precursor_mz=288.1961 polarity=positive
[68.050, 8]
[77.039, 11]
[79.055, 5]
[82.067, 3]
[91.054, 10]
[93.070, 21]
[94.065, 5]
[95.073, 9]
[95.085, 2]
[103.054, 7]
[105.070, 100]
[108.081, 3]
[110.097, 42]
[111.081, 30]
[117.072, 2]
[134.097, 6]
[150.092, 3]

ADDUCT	[M+H-H2O]+
CANDIDATE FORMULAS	C18H27NO3 (+1.0 ppm), C13H28ClN5O (+3.8 ppm), C12H28N5O2P (+4.3 ppm), C16H24FN5 (-7.2 ppm), C14H23N7O (+9.8 ppm); 10 CHNOPSFCl formulas within 10 ppm
FORMULA	C18H27NO3
FRAGMENTS	111.081 C7H11O+; 110.097 C7H12N+; 105.070 C8H9+; 93.070 C7H9+; 77.039 C6H5+
GROUPS	amide, alcohol, benzene ring
SMILES	CCOC1CC(O)(CNC(=O)C(C)c2ccccc2)C1(C)C
INSTRUMENT	Bruker timsTOF Pro 2
COLLISION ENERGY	40 eV
CCS	167.7
